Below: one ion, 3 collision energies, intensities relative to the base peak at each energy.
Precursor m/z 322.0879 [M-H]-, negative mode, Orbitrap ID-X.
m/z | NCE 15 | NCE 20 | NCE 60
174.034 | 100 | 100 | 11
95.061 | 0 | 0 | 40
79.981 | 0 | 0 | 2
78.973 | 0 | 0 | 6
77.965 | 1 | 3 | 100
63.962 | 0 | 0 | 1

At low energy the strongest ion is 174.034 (C5H8N3O2S-), but at high energy 77.965 (NO2S-) outgrows it.
FRAGMENTS	174.034 C5H8N3O2S-, 95.061 C5H7N2-, 77.965 NO2S-
FORMULA	C14H17N3O4S
SMILES	Cc1c(S(=O)(=O)NCC(C(=O)O)c2ccccc2)cnn1C
